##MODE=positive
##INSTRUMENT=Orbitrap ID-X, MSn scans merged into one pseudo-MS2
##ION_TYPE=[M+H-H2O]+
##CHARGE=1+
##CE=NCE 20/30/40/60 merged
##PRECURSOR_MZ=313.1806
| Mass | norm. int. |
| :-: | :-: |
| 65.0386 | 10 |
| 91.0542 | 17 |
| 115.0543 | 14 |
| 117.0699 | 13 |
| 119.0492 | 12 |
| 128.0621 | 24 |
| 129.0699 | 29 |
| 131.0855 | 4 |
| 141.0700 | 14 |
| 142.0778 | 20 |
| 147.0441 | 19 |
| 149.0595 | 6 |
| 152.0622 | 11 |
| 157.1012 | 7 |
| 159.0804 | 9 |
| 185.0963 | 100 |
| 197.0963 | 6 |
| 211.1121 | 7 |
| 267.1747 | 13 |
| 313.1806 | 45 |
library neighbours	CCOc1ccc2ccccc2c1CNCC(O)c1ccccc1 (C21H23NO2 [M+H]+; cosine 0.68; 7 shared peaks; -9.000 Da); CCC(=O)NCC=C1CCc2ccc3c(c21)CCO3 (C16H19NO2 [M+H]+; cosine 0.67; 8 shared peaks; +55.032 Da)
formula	C20H26O4
fragments	185.0963 C13H13O+, 147.0441 C9H7O2+, 142.0778 C11H10+, 141.0700 C11H9+, 129.0699 C10H9+, 128.0621 C10H8+, 115.0543 C9H7+, 91.0542 C7H7+
rdbe	8
class	Lipids and lipid-like molecules > Prenol lipids > Diterpenoids
groups	carboxylic acid, ketone, alcohol, benzene ring
smiles	CC(C)(O)c1ccc2c(c1)C(=O)CC1C(C)(C(=O)O)CCCC21C
name	15-Hydroxy-7-oxodehydroabietic acid
